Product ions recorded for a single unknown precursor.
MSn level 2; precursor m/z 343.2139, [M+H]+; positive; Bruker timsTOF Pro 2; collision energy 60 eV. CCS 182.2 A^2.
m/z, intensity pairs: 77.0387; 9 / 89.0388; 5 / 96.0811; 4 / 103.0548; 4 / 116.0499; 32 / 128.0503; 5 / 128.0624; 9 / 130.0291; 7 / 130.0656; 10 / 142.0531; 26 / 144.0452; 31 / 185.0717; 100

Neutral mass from [M+H]+: 343.2139 - 1.0073 = 342.2066 Da.
Searched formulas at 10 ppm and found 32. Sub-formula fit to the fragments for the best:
C10H28FN8O2P +2.7 ppm, 57%
C19H26N4O2 +3.1 ppm, 100%
C14H27ClN8 +5.6 ppm, 66%
Most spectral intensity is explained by C19H26N4O2; it sits at +3.1 ppm with RDBE 9.
Here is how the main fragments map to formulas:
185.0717 C11H9N2O+, loss of C8H18N2O
142.0531 C9H6N2+, loss of C10H21N2O2
128.0503 C9H6N+, loss of C10H21N3O2
96.0811 C6H10N+, loss of C13H17N3O2
77.0387 C6H5+, loss of C13H22N4O2; phenyl
Substructure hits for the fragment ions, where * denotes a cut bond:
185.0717 *C(=O)c1cn(C)nc1-c1ccccc1
142.0531 *c1cn(*)nc1-c1ccccc1
96.0811 *CC1CC(*)CN1C
77.0387 *c1ccccc1
With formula C19H26N4O2, the structure that explains the spectrum is C(C1CC(OC)CN1C)N(C)C(=O)c1cn(C)nc1-c1ccccc1.
